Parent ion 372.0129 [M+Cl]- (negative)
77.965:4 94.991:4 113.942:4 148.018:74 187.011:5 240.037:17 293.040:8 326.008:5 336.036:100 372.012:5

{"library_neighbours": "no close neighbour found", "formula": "C8H15N7O2S3", "smiles": "NC(N)=Nc1nc(CSCCC(N)=NS(N)(=O)=O)cs1", "name": "famotidine", "instrument": "Orbitrap ID-X", "collision_energy": "15% (normalized)"}
